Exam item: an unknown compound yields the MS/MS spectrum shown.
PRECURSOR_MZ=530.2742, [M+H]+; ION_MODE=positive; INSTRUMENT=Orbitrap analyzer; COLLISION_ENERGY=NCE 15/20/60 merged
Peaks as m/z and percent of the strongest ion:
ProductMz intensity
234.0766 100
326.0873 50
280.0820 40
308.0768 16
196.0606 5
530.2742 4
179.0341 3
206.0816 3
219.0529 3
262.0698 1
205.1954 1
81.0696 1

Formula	C29H39NO8
Smiles	C(CC(=O)O)C(C(=O)O)N1Cc2c(cc(OC)c(OCC=C(C)CCC=C(C)CCC=C(C)C)c2O)C1=O
